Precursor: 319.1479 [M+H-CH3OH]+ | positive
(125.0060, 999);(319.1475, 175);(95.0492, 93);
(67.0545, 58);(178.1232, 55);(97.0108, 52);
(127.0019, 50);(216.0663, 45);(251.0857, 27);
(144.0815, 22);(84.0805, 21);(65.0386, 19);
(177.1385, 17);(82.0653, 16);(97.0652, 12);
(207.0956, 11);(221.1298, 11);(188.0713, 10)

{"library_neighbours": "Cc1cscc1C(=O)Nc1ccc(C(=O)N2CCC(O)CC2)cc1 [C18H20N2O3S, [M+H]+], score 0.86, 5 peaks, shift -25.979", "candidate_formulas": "C8H22ClF3N10 (-0.3 ppm), C18H26N2O3S (+1.2 ppm), C12H27N6O2PS (+4.2 ppm), C15H27ClF4O2 (+9.3 ppm); 53 CHNOPSFCl formulas within 10 ppm", "formula": "C18H26N2O3S", "precursor_ion": "C17H23N2O2S+", "fragments": "125.0060 C6H5OS+; 95.0492 C6H7O+; 67.0545 C5H7+", "smiles": "COC(C)(C(=O)N1CCC(NC(=O)c2ccc(C)s2)CC1)C1CC1", "instrument": "Bruker timsTOF Pro 2", "collision_energy": "stepped 20/40/60 eV", "ccs": "177.9"}
